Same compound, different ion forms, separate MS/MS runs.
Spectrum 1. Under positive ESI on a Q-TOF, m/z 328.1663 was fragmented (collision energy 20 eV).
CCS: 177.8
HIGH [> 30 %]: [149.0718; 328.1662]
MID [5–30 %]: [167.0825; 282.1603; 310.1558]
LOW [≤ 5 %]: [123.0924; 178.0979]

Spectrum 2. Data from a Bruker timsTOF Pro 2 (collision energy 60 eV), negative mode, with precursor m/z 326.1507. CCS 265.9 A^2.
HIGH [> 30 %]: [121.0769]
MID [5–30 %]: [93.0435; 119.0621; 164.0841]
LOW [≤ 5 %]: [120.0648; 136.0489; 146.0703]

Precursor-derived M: 327.1590 from 328.1663 as [M+H]+, 327.1580 from 326.1507 as [M-H]-.
{"formula": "C18H21N3O3", "fragments": "from the [M-H]- precursor, 164.0841 C8H10N3O-; 121.0769 C7H9N2-; 119.0621 C7H7N2-", "smiles": "C(=O)(O)C(C)(CNC(=O)c1cnn2c1CCCC2)c1ccccc1"}
